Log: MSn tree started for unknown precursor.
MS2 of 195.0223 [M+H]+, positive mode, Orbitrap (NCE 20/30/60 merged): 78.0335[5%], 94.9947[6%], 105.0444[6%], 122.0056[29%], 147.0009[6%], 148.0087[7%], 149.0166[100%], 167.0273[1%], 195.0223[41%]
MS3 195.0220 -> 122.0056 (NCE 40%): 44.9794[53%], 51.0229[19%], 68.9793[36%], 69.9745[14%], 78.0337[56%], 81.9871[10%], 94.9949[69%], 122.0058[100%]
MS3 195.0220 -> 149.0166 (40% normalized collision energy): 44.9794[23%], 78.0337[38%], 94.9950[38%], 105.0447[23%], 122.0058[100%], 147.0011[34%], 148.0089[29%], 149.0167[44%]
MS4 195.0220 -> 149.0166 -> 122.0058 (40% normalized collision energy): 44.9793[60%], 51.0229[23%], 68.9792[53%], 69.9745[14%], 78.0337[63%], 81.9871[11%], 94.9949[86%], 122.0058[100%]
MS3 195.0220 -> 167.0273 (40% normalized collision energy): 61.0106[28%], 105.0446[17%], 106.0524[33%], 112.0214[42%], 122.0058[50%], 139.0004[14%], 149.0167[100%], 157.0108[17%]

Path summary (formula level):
C8H7N2O2S+ -(CH2O2)-> C7H5N2S+ -(CHN)-> C6H4NS+
C8H7N2O2S+ -(CO)-> C7H7N2OS+
Formula	C8H6N2O2S
Smiles	Cc1csc2c(C(=O)O)ncnc12
Name	7-methylthieno[3,2-d]pyrimidine-4-carboxylic acid
